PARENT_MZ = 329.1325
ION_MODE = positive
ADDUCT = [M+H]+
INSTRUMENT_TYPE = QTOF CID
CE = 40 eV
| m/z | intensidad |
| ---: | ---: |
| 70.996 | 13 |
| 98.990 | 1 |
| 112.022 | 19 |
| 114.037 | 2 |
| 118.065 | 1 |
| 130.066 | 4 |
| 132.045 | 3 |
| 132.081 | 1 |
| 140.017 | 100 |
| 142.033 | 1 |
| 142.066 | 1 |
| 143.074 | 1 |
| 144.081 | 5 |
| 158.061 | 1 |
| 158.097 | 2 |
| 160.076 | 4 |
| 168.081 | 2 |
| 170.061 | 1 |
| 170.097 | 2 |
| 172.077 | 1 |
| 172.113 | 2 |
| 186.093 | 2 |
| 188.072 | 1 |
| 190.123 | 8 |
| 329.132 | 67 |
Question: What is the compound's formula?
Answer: C18H20N2O2S
Question: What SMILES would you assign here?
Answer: Cc1nc(C)c(C(=O)N2CC3(CCOCC3)c3ccccc32)s1
